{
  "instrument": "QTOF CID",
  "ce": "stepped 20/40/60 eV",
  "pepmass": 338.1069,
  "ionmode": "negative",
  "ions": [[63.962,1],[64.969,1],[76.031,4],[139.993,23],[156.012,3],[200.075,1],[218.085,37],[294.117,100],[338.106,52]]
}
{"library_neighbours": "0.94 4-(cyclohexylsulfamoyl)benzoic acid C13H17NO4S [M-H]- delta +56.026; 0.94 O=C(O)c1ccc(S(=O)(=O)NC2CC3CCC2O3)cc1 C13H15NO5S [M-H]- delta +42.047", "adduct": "[M-H]-", "candidate_formulas": "C16H21NO5S (+0.4 ppm), C13H20ClF2N3O3 (-5.7 ppm), C20H13N5O (+6.4 ppm), C10H21ClF3N3O4 (-9.1 ppm); 64 CHNOPSFCl formulas within 10 ppm", "formula": "C16H21NO5S", "rdbe": "7", "smiles": "O=C(O)c1ccc(S(=O)(=O)NC(C2CC2)C2CCCCO2)cc1"}
